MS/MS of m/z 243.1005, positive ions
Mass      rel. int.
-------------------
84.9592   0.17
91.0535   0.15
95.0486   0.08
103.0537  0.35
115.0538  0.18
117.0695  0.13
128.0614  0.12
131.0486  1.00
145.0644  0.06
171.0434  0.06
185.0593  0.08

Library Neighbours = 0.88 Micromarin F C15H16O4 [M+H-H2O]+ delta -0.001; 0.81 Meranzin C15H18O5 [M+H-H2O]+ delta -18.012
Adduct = [M+H-H2O]+
Formula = C15H16O4
Class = Coumarins and derivatives
Np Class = Shikimates and Phenylpropanoids > Coumarins
Smiles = COc1ccc2ccc(=O)oc2c1CC1OC1(C)C
Name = Meranzin
Reported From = Murraya gleniei, Murraya paniculata and 3 more
Instrument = Orbitrap ID-X
Collision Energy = NCE 60%
